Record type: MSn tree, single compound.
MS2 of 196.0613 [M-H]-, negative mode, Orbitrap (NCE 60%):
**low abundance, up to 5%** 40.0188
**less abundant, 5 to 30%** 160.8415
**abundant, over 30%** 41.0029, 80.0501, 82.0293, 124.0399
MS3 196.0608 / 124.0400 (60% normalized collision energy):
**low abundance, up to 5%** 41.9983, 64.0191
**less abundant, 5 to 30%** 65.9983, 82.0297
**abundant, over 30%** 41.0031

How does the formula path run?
C9H10NO4-, minus C3H4O2 gives C6H6NO2-
FORMULA	C9H11NO4
CLASS	Pyridines and derivatives
SMILES	Cc1cc(O)cc(=O)n1CCC(=O)O
